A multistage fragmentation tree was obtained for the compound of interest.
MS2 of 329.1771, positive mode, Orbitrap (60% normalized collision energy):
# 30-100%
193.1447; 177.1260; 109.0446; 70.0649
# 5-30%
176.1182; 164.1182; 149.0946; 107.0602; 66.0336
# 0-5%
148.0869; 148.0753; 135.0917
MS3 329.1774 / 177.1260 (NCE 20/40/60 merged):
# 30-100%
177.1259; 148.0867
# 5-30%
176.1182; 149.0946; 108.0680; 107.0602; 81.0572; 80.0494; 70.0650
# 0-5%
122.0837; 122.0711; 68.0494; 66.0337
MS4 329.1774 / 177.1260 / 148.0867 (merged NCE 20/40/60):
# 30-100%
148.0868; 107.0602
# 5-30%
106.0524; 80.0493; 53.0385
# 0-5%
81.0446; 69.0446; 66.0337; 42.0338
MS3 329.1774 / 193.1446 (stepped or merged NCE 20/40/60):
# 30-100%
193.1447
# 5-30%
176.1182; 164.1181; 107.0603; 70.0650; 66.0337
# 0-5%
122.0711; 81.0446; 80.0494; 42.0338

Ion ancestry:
C18H22FN4O+, minus C8H7FNO gives C10H15N3+, minus C2H5 gives C8H10N3+
C18H22FN4O+, minus C8H5FO gives C10H17N4+
What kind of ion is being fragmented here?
[M+H]+
So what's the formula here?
C18H21FN4O
Canonical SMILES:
Cc1cc(N2CCCC2)nc(CNC(=O)Cc2ccc(F)cc2)n1
